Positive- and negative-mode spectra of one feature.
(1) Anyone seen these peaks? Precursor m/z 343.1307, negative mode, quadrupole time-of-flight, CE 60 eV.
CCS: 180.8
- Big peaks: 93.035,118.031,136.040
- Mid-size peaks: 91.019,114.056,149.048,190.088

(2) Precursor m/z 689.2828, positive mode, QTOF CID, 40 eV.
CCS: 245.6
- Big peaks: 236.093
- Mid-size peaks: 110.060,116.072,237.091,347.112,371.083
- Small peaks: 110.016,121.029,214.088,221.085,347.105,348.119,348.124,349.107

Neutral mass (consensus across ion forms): 344.1380 from 343.1307 as [M-H]-; 344.1378 from 689.2828 as [2M+H]+
- Elemental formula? C18H20N2O5
- Annotate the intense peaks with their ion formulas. from the [M-H]- precursor, 190.088 C11H12NO2-; 136.040 C7H6NO2-; 118.031 C7H4NO-; 93.035 C6H5O-; 91.019 C6H3O-
- Enter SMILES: Cc1noc(C)c1COc1ccccc1C(=O)N1CCC(C(=O)O)C1
